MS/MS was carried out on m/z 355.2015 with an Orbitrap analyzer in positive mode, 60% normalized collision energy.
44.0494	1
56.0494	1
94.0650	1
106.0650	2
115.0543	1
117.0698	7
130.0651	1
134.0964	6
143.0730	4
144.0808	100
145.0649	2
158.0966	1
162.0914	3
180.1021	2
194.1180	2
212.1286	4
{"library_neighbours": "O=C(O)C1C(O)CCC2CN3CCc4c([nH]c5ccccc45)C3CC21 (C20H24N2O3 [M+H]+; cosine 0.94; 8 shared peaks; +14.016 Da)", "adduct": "[M+H]+", "candidate_formulas": "C21H26N2O3 (-0.3 ppm), C18H30ClF3O (+1.4 ppm), C15H32Cl2N4O (-3.1 ppm); 20 CHNOPSFCl formulas within 5 ppm", "formula": "C21H26N2O3", "precursor_ion": "C21H27N2O3+", "fragments": "144.0808 C10H10N+, 134.0964 C9H12N+, 117.0698 C9H9+", "smiles": "COC(=O)C1C(O)CCC2CN3CCc4c([nH]c5ccccc45)C3CC21", "main_family": "Apocynaceae"}
